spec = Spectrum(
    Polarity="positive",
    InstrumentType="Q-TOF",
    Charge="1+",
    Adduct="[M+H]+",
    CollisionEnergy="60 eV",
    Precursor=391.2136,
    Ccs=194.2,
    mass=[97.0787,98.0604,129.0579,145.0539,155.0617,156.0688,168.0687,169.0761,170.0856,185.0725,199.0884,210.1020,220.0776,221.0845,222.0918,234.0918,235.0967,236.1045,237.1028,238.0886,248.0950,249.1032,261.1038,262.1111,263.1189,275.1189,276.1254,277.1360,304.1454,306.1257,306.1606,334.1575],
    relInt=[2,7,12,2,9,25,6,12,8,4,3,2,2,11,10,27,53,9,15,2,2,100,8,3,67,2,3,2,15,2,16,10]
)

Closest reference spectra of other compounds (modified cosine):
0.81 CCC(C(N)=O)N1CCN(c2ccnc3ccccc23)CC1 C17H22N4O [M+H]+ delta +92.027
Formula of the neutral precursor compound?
C23H26N4O2
Please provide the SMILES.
c1c(Oc2ccccc2)ccc2nccc(N3CCN(C(=O)CN(C)C)CC3)c12
Structure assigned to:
2-(dimethylamino)-1-[4-(6-phenoxyquinolin-4-yl)piperazin-1-yl]ethan-1-one
